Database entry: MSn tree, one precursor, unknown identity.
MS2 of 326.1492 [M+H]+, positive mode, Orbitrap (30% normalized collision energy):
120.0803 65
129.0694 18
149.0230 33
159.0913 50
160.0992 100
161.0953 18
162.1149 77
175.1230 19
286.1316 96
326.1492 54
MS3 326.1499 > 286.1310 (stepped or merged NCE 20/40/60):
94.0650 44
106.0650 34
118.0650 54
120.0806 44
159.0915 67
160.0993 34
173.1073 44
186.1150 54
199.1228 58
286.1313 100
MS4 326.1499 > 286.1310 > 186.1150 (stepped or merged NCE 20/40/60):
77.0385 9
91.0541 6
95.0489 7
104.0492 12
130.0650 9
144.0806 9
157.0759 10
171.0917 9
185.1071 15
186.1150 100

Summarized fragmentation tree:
C18H20N3O3+ -(C2H2N)-> C16H18N2O3+
Q: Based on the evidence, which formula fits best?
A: C18H19N3O3
Q: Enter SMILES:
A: N#CCOc1coc(CN2CCN(c3ccccc3)CC2)cc1=O
